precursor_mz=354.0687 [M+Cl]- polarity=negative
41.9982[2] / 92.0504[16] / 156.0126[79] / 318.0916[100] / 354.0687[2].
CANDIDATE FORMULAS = C9H16F3N3O6 (+0.6 ppm), C15H17N3O3S (+0.7 ppm), C10H20F3N3OS2 (-2.2 ppm), C12H21ClF3NOS (+2.7 ppm), C14H22ClNO3S (-5.0 ppm); 32 CHNOPSFCl formulas within 5 ppm
FORMULA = C15H17N3O3S
NAME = N-(2-Benzenesulfonylamino-ethyl)-6-methyl-nicotinamide
SMILES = Cc1ccc(C(=O)NCCNS(=O)(=O)c2ccccc2)cn1
INSTRUMENT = Orbitrap ID-X
COLLISION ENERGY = stepped or merged NCE 15/20/60
